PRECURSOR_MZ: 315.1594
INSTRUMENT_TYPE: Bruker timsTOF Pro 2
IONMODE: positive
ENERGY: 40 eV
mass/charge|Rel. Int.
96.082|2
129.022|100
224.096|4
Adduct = [M+H]+
Candidate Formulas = C11H24ClFN4O3 (+0.1 ppm), C17H24F2OS (+1.7 ppm), C14H23ClN4O2 (+3.7 ppm), C10H21F3N6S (+6.6 ppm), C13H27ClO6 (+8.0 ppm); 36 CHNOPSFCl formulas within 10 ppm
Formula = C14H23ClN4O2
Fragments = 224.096 C11H15ClN3+, 129.022 C5H6ClN2+
Smiles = CN(C)C(=O)CC1(O)CCCN(Cc2c(Cl)cnn2C)C1
